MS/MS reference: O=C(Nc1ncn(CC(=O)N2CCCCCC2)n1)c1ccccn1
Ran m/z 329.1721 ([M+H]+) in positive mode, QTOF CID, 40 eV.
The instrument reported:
mass/charge	78.0351	96.0457	98.0971	106.0298	112.1131	132.0564	140.1076	159.0664	186.0795	202.0728	311.1625	329.1755
int	100	3	44	36	14	3	5	3	6	5	68	7
